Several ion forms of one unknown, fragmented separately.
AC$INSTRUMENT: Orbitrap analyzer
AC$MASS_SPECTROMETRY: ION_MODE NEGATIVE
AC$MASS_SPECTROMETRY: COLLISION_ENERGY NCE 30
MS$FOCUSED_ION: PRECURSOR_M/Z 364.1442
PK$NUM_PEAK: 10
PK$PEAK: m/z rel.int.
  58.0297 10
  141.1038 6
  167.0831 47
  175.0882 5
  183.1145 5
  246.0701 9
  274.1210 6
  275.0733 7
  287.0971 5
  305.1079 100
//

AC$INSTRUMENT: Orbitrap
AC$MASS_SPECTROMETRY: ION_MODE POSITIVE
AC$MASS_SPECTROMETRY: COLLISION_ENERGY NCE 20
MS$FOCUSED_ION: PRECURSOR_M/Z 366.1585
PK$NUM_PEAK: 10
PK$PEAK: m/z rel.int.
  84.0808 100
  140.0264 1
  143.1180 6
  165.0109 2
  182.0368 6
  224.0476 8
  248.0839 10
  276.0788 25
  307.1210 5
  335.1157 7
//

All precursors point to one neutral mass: 365.1515 from 364.1442 as [M-H]-, 365.1512 from 366.1585 as [M+H]+.
Determine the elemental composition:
C18H24ClN3O3
Assign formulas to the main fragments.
from the [M-H]- precursor, 305.1079 C16H18ClN2O2-; 246.0701 C14H13ClNO-; 167.0831 C8H11N2O2-; 141.1038 C7H13N2O-; 58.0297 C2H4NO-
Candidate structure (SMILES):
C1CCCC1(NC(=O)CC(NC(C)=O)c1ccc(Cl)cc1)C(=O)NC
Identified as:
1-[3-(4-chlorophenyl)-3-acetamidopropanamido]-N-methylcyclopentane-1-carboxamide
